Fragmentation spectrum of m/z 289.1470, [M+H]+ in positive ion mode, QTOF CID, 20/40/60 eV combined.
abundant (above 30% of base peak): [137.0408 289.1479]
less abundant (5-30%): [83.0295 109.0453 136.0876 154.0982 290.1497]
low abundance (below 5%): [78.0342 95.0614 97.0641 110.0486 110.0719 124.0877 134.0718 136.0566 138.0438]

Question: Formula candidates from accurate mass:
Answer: C14H24O4S (+0.7 ppm), C17H21ClN2 (+1.4 ppm), C15H17FN4O (+3.8 ppm), C8H14F2N10 (+9.1 ppm); 22 CHNOPSFCl formulas within 10 ppm
Question: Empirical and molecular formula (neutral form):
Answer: C15H17FN4O
Question: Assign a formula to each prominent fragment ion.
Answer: 137.0408 C8H6FO+, 109.0453 C7H6F+
Question: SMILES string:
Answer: Cc1ccc(C(=O)NC2CCc3nnc(C)n3C2)cc1F
Question: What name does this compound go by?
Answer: 3-fluoro-4-methyl-N-{3-methyl-5H,6H,7H,8H-[1,2,4]triazolo[4,3-a]pyridin-6-yl}benzamide
